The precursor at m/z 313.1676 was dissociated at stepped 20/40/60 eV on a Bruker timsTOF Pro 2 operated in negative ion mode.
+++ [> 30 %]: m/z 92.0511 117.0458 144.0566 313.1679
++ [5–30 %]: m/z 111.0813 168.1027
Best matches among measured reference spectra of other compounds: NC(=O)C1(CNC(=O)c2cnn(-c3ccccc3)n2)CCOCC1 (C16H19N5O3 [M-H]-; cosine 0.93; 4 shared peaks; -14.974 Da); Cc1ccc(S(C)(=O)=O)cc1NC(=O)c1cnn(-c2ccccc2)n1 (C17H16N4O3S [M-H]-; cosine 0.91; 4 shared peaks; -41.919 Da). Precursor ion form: [M-H]-. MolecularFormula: C17H22N4O2. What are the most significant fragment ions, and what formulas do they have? 168.1027 C9H14NO2-; 144.0566 C8H6N3-; 111.0813 C7H11O-; 92.0511 C6H6N-. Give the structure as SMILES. CC1(CNC(=O)c2cnn(-c3ccccc3)n2)CCCCC1O. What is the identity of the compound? N-[(2-hydroxy-1-methylcyclohexyl)methyl]-2-phenyl-2H-1,2,3-triazole-4-carboxamide.
